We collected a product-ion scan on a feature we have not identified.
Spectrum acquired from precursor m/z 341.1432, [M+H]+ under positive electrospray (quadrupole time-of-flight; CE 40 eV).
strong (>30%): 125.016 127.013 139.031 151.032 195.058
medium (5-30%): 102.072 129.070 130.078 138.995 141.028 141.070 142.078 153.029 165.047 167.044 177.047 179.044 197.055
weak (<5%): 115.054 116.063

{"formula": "C17H22ClFN2O2", "smiles": "O=C(NCC1CC(F)CN1)C1(c2ccccc2Cl)CCOCC1"}
